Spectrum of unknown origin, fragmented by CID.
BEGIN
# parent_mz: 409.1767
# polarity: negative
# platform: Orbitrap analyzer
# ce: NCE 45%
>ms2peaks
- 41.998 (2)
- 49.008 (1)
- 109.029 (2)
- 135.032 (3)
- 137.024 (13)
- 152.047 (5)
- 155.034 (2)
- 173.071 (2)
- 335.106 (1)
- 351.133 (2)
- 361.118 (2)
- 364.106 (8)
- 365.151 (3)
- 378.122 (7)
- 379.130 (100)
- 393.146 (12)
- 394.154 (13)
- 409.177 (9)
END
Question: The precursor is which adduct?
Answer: [M-H]-
Question: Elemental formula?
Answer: C23H26N2O5
Question: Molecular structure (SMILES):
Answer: COc1cc(C(=O)Nc2ccc3c(c2)N(C(=O)C2CC2)CCC3)cc(OC)c1OC
